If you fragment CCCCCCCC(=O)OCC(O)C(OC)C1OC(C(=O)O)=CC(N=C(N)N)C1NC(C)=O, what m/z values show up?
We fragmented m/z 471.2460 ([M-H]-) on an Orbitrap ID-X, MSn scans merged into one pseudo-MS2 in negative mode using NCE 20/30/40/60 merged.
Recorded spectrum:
m/z,RelativeIntensity
94.0296,0.25
94.0408,0.28
108.0453,0.11
143.1074,1.00
149.0828,0.35
150.0556,0.26
191.0931,0.13
327.1306,0.12
